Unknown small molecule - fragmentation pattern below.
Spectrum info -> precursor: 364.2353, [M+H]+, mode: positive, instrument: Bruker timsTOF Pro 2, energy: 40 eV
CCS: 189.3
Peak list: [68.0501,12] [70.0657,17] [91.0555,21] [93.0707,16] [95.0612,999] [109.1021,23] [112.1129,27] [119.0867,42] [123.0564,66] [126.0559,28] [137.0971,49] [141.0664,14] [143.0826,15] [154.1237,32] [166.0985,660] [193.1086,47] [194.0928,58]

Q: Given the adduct [M+H]+, what is the neutral mass? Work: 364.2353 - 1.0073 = 363.2280 Da.
Entry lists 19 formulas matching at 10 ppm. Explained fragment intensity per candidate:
C18H29N5O3 +2.7 ppm, 100%
C16H26FN9 -4.1 ppm, 97%
C12H30N9O2P +5.5 ppm, 100%
C13H27F2N9O -7.3 ppm, 98%
C16H28F3N5O +9.4 ppm, 98%
Tie-break: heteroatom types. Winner C18H29N5O3 (+2.7 ppm, RDBE 7); runner-up C12H30N9O2P needs more element kinds.
With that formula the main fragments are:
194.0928 C9H12N3O2+, loss of C9H18N2O
193.1086 C9H13N4O+, loss of C9H17NO2
166.0985 C8H12N3O+, loss of C10H18N2O2
137.0971 C9H13O+, loss of C9H17N5O2
123.0564 C6H7N2O+, loss of C12H23N3O2
119.0867 C9H11+, loss of C9H19N5O3
95.0612 C5H7N2+, loss of C13H23N3O3
Rough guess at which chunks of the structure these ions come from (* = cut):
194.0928 *C(=O)CN(C)C(=O)C(C)n1cccn1
166.0985 *CN(C)C(=O)C(C)n1cccn1
137.0971 *C(=O)CC(*)C1CCCCC1
123.0564 *C(=O)C(C)n1cccn1
Everything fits 3-cyclohexyl-3-{2-[N-methyl-2-(1H-pyrazol-1-yl)propanamido]acetamido}propanamide, C18H29N5O3, SMILES CC(C(=O)N(C)CC(=O)NC(CC(N)=O)C1CCCCC1)n1cccn1.
